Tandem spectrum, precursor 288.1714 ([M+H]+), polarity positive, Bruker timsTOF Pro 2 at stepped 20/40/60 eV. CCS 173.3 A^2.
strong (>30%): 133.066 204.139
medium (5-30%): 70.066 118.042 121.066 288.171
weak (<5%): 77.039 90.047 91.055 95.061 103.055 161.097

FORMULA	C16H21N3O2
GROUPS	methoxy, tertiary amine, benzene ring, piperidine
SMILES	COc1ccc(C2CCN(Cc3noc(C)n3)CC2)cc1
